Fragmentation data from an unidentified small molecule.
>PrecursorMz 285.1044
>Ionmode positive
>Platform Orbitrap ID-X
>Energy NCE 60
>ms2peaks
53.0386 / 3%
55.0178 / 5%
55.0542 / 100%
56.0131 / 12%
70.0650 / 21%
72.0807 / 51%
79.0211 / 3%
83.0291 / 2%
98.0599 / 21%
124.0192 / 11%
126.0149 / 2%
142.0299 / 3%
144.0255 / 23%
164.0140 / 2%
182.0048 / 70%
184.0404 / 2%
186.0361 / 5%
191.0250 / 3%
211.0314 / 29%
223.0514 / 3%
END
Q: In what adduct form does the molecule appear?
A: [M+H]+
Q: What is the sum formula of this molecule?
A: C13H14F2N2O3
Q: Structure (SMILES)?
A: c1cc(NC(=O)N2CCCC2)c(F)c(C(=O)OC)c1F
